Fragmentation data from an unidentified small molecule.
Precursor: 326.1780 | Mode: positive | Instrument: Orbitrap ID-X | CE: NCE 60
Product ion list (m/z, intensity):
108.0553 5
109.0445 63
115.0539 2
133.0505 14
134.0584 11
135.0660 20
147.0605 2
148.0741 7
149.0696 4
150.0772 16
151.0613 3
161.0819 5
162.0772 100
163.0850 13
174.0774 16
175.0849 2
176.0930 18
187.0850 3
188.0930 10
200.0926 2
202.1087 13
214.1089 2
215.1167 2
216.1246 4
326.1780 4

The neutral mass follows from [M+H]+ as 326.1780 - 1.0073 = 325.1707 Da.
At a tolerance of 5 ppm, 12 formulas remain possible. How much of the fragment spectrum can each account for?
C18H20FN5 +1.4 ppm, 99%
C11H28N5O2PS +1.8 ppm, 5%
C15H21F2N5O -2.1 ppm, 99%
C10H24FN7O2S +3.4 ppm, 7%
C17H25ClFN3 -4.2 ppm, 21%
Result: C18H20FN5 (+1.4 ppm, RDBE 11). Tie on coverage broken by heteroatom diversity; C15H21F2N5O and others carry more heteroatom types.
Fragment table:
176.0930 C8H10N5+, loss of C10H11F
174.0774 C8H8N5+, loss of C10H13F
162.0772 C7H8N5+, loss of C11H13F
150.0772 C6H8N5+, loss of C12H13F
135.0660 C6H7N4+, loss of C12H14FN
133.0505 C6H5N4+, loss of C12H16FN
109.0445 C7H6F+, loss of C11H15N5; fluorobenzyl
Proposed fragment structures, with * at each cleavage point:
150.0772 *N(*)c1ncnc2c1ncn2C
135.0660 *c1ncnc2c1ncn2C
133.0505 *c1ncnc2c1ncn2C
109.0445 *Cc1ccc(F)cc1
Result: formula C18H20FN5, SMILES Cn1cnc2c(N3CCC(Cc4ccc(F)cc4)CC3)ncnc21
